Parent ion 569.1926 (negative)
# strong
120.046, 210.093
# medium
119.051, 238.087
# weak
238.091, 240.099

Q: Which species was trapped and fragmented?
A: [2M-H]-
Q: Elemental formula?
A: C16H15NO4
Q: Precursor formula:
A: C32H29N2O8-
Q: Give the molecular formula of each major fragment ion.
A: 210.093 C14H12NO-, 120.046 C7H6NO-, 119.051 C8H7O-
Q: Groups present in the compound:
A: carboxylic acid; amide; methoxy; benzene ring
Q: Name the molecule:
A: 2-methoxy-5-[(phenylformamido)methyl]benzoic acid
Q: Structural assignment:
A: COc1ccc(CNC(=O)c2ccccc2)cc1C(=O)O
Q: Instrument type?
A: Bruker timsTOF Pro 2
Q: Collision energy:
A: 60 eV
Q: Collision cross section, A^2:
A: 225.8
